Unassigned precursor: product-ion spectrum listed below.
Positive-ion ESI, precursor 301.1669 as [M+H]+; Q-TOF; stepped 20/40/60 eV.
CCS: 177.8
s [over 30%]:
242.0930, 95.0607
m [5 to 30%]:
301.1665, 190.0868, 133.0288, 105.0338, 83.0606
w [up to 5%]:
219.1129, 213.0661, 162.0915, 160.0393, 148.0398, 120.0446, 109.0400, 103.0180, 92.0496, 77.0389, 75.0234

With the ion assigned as [M+H]+, the free molecule has mass 301.1669 - 1.0073 = 300.1596.
Of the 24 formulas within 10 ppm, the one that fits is C16H20N4O2 (+3.3 ppm, RDBE 9).
Main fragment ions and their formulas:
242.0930 C13H12N3O2+, loss of C3H9N
190.0868 C11H12NO2+, loss of C5H9N3
133.0288 C8H5O2+, loss of C8H16N4
95.0607 C5H7N2+, loss of C11H14N2O2
83.0606 C4H7N2+, loss of C12H14N2O2
Pieces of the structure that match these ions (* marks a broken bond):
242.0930 *C(=O)c1cccc(C(=O)NCc2cnn(C)c2)c1
190.0868 *C(=O)c1cccc(C(=O)NCCC)c1
133.0288 *C(=O)c1cccc(C(*)=O)c1
95.0607 *Cc1cnn(C)c1
All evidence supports C16H20N4O2 with the connectivity CCCNC(=O)c1cccc(C(=O)NCc2cnn(C)c2)c1.
